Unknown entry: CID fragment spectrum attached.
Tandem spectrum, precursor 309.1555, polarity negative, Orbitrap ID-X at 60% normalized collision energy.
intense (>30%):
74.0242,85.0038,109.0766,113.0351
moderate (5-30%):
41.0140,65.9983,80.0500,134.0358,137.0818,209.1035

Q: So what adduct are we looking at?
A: [M-H]-
Q: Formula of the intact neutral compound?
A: C14H22N4O4
Q: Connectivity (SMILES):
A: CCCOCC(=O)N1CCCC1c1n[nH]nc1C(=O)OCC
